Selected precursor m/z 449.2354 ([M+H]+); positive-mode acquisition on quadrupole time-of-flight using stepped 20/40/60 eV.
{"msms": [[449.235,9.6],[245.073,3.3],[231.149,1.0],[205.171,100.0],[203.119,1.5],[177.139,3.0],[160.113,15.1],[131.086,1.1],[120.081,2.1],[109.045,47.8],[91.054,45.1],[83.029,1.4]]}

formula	C26H29FN4O2
groups	tertiary amine, urea, benzene ring, pyridine, pyrrolidine, aryl fluoride
name	3-(1-benzylpyrrolidin-3-yl)-3-ethyl-1-{1-[(4-fluorophenyl)methyl]-2-oxo-1,2-dihydropyridin-3-yl}urea
smiles	CCN(C(=O)Nc1cccn(Cc2ccc(F)cc2)c1=O)C1CCN(Cc2ccccc2)C1
